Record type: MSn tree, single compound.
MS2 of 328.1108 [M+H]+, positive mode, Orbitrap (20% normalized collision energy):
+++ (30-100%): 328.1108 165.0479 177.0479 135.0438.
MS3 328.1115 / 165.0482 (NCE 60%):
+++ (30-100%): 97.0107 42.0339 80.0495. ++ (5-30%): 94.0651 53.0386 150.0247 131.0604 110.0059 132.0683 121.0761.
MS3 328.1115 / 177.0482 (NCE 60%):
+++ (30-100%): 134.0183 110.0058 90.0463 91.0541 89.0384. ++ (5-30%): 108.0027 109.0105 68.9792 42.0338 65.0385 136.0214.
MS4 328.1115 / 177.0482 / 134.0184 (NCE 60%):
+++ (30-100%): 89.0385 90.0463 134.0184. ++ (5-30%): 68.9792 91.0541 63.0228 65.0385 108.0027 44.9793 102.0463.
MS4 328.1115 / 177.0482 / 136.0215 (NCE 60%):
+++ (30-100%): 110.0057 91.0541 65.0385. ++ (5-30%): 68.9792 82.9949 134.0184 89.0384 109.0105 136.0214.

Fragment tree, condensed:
C17H18N3O2S+, minus C9H9NO2 gives C8H9N2S+
C17H18N3O2S+, minus C8H9NO2 gives C9H9N2S+, minus CH3N2 gives C8H6S+
C17H18N3O2S+, minus C8H9NO2 gives C9H9N2S+, minus C2H3N gives C7H6NS+
Question: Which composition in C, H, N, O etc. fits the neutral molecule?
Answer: C17H17N3O2S
Question: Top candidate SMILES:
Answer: COc1ccccc1C(=O)NCc1cc(-c2cccs2)nn1C
